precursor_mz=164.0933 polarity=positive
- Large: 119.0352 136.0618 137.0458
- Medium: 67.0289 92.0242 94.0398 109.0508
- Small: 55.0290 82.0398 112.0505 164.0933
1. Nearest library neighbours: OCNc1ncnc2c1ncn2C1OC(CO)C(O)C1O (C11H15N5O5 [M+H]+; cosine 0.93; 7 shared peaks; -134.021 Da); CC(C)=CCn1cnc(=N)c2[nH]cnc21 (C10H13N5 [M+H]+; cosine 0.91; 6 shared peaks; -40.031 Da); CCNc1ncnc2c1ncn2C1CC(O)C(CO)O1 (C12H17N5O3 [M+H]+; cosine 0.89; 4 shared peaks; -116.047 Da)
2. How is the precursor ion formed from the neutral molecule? [M+H]+
3. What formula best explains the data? C7H9N5
4. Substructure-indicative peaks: 136.0618 = protonated adenine
5. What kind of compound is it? Imidazopyrimidines / Purines and purine derivatives
6. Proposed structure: CCn1cnc2c(N)ncnc21
7. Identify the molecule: 9-Ethyladenine
8. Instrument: Orbitrap ID-X
9. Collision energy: NCE 60
